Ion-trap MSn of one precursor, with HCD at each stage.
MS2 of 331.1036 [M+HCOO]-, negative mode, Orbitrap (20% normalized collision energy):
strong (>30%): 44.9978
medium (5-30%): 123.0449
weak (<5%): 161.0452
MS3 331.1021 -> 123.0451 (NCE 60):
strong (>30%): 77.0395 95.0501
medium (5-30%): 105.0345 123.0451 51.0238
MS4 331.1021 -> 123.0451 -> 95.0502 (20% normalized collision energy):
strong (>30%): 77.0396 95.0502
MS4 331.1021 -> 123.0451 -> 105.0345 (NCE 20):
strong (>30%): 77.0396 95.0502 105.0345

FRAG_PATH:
C14H19O9- -(C7H12O7)-> C7H7O2- -(CO)-> C6H7O-
C14H19O9- -(C7H12O7)-> C7H7O2- -(H2O)-> C7H5O-
FORMULA: C13H18O7
CLASS: Organic oxygen compounds > Organooxygen compounds > Carbohydrates and carbohydrate conjugates
SMILES: OCc1ccc(OC2OC(CO)C(O)C(O)C2O)cc1
NAME: Gastrodin
